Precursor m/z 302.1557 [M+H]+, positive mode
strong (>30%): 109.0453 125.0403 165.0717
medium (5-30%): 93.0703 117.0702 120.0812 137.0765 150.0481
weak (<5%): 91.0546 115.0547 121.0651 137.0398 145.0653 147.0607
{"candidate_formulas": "C18H20FNO2 (+2.0 ppm), C8H21F2N7OS (-4.0 ppm), C13H21ClFN5 (+4.9 ppm), C10H25ClFN5S (-6.3 ppm), C15H24FNO2S (-9.1 ppm); 25 CHNOPSFCl formulas within 10 ppm", "formula": "C18H20FNO2", "fragments": "165.0717 C10H10FO+; 125.0403 C7H6FO+; 109.0453 C7H6F+", "groups": "alcohol, secondary amine, benzene ring, aryl fluoride", "smiles": "OCc1ccccc1CNC1CCCOc2cc(F)ccc21", "instrument": "Bruker timsTOF Pro 2", "collision_energy": "40 eV", "ccs": "168.1"}
